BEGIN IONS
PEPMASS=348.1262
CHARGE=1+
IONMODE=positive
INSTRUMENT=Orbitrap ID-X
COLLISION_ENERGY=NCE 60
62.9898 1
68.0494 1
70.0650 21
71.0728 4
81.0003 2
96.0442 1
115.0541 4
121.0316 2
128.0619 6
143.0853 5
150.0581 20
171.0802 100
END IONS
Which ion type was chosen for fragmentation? [M+H]+. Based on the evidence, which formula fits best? C18H21NO4S. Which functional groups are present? amide, sulfone, benzene ring, pyrrolidine, furan. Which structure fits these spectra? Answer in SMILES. CS(=O)(=O)C1CCN(C(=O)Cc2coc3cc4c(cc23)CCC4)C1.
